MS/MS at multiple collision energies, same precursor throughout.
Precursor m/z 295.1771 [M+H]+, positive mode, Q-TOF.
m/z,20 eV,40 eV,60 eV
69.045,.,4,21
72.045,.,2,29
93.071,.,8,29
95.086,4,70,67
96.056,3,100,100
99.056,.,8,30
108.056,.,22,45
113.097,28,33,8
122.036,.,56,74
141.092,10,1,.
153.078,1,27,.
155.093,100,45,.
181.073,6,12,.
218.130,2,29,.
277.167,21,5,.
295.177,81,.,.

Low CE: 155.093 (C6H11N4O+) most intense. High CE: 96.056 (C4H6N3+) most intense.
Neutral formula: C14H22N4O3. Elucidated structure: CCC1OCCCC1C(=O)Nc1cnn(CC(=O)NC)c1.
